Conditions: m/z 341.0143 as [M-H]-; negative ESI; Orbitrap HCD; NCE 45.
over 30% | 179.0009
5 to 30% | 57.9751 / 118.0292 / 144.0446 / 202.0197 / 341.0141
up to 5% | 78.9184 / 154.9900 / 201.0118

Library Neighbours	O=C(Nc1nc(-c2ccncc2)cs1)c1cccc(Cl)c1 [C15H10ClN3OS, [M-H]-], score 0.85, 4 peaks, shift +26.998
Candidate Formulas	C11H12F2O8S (-1.5 ppm), C10H7F5N4O2S (+1.7 ppm), C17H11ClN2O2S (-4.1 ppm); 66 CHNOPSFCl formulas within 5 ppm
Formula	C17H11ClN2O2S
Groups	amide, benzene ring, thiazole, aryl chloride
Smiles	O=C(Nc1nc2c(s1)COc1ccccc1-2)c1ccccc1Cl
